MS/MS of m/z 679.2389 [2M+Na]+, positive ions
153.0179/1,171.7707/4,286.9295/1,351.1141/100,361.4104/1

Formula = C18H20N2O2S
Instrument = Bruker timsTOF Pro 2
Collision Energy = 40 eV
Ccs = 291.0
